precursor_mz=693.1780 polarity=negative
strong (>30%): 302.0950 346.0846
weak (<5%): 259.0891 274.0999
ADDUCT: [2M-H]-
FORMULA: C16H14FN3O5
FRAGMENTS: 346.0846 C16H13FN3O5-
SMILES: O=C(O)c1ccc(CNC(=O)c2cc(N3CCNC3=O)ccc2F)o1
NAME: 5-({[2-fluoro-5-(2-oxoimidazolidin-1-yl)phenyl]formamido}methyl)furan-2-carboxylic acid
INSTRUMENT: Bruker timsTOF Pro 2
COLLISION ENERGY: 40 eV
CCS: 236.9
